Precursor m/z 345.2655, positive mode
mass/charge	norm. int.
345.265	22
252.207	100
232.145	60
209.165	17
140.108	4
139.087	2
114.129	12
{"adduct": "[M+H]+", "neutral_mass": "344.2576", "formula": "C20H32N4O", "fragments": "252.207 C14H26N3O+; 232.145 C13H18N3O+; 209.165 C12H21N2O+", "groups": "tertiary amine; urea; pyridine; piperidine", "smiles": "CN(C(=O)NC1CCN(CCc2ccncc2)CC1)C1CCCCC1", "instrument": "Bruker timsTOF Pro 2", "collision_energy": "20 eV", "ccs": "184.5"}
